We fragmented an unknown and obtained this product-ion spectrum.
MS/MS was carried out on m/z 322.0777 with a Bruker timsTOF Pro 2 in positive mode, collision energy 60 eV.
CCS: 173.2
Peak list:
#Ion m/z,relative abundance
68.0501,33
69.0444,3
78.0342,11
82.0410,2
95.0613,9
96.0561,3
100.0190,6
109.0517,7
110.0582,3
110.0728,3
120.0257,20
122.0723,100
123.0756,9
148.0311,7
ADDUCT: [M+H]+
FORMULA: C13H12FN5O2S
SMILES: N#Cc1cc(F)ccc1S(=O)(=O)NC1CCCn2ncnc21
